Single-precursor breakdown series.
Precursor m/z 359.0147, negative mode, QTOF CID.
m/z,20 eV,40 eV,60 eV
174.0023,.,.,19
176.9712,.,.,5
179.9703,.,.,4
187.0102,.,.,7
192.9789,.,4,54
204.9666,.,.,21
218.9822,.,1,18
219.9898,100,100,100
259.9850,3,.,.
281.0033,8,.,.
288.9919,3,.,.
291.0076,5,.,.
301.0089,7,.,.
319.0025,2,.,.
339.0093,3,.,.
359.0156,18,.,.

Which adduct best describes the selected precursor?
[M-H]-
Suggest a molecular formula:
C14H11F3N2O2S2
Output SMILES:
Cc1nc2c(cc(OCC(=O)NCC(F)(F)F)c3ccsc32)s1
